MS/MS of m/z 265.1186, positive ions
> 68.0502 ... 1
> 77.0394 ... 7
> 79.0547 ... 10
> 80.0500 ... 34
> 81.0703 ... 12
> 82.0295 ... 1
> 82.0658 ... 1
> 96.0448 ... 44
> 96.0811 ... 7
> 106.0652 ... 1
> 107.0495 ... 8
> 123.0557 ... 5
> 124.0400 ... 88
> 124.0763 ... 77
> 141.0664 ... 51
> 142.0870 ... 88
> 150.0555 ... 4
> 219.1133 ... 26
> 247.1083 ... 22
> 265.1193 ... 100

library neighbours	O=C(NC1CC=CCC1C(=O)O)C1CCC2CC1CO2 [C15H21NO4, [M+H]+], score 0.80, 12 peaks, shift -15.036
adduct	[M+H]+
formula	C13H16N2O4
precursor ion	C13H17N2O4+
fragments	247.1083 C13H15N2O3+; 219.1133 C12H15N2O2+; 142.0870 C7H12NO2+; 141.0664 C6H9N2O2+; 124.0763 C7H10NO+; 124.0400 C6H6NO2+; 96.0448 C5H6NO+; 80.0500 C5H6N+
smiles	Cc1cc(CC(=O)N2C3CCC2C(C(=O)O)C3)no1
instrument	Bruker timsTOF Pro 2
collision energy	stepped 20/40/60 eV
ccs	155.1
